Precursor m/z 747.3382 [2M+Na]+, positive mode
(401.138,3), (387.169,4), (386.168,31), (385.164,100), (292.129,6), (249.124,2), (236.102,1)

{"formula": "C21H22N4O2", "fragments": "385.164 C21H22N4NaO2+", "instrument": "Bruker timsTOF Pro 2", "collision_energy": "20/40/60 eV combined", "ccs": "270.9"}
